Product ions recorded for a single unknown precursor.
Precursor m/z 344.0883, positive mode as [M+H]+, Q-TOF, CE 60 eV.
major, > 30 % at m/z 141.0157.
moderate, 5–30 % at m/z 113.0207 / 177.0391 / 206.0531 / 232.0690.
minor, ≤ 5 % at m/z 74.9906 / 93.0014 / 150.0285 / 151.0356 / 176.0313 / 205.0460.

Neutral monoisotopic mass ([M+H]+): 344.0883 - 1.0073 = 343.0810 Da
Of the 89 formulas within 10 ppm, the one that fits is C14H15F2N3O3S (+2.3 ppm, RDBE 8).
Assign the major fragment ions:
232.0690 C12H8F2N3+, loss of C2H8O3S
206.0531 C10H6F2N3+, loss of C4H10O3S
141.0157 C7H3F2O+, loss of C7H13N3O2S
113.0207 C6H3F2+, loss of C8H13N3O3S
Final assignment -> N-{1-[2-(ethanesulfonyl)ethyl]-1H-pyrazol-3-yl}-2,5-difluorobenzamide, C14H15F2N3O3S, CCS(=O)(=O)CCn1ccc(NC(=O)c2cc(F)ccc2F)n1
